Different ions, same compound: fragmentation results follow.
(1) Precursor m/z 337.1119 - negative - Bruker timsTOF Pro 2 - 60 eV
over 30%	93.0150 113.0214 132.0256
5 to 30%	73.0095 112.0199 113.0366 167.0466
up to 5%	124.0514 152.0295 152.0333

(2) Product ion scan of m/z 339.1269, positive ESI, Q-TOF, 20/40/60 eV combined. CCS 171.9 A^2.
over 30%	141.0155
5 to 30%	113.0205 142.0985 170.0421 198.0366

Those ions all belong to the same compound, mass 338.1192 from 337.1119 as [M-H]-; 338.1196 from 339.1269 as [M+H]+.
1. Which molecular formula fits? C15H16F2N4O3
2. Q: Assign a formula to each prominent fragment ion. from the [M-H]- precursor, 152.0333 C8H4F2N-, 132.0256 C8H3FN-, 124.0514 C5H6N3O-, 113.0214 C6H3F2-, 93.0150 C6H2F-
3. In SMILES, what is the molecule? Cc1noc(C(C)N(C)C(=O)CNC(=O)c2cc(F)cc(F)c2)n1
